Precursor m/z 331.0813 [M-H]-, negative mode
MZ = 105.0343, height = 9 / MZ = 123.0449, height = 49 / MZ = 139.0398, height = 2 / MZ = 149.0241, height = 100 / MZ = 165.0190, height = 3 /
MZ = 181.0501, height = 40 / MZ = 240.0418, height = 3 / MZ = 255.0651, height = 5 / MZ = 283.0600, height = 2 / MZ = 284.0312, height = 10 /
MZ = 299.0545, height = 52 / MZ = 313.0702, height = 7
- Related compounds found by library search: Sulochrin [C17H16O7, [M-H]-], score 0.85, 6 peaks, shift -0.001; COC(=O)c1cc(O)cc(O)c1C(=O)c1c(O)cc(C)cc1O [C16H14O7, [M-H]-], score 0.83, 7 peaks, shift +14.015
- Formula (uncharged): C17H16O7
- Parent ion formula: C17H15O7-
- Which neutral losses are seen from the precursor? H2O (water) to 313.0702, CH4O (methanol) to 299.0545
- Class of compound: Benzophenones
- Natural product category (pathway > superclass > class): Polyketides; Aromatic polyketides; Benzophenones
- Which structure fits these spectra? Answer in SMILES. COC(=O)c1cc(OC)cc(O)c1C(=O)c1c(O)cc(C)cc1O
- What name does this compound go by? Isosulochrin
- Genus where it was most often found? Pestalotiopsis
- Which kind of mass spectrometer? Orbitrap ID-X
- Which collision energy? NCE 30
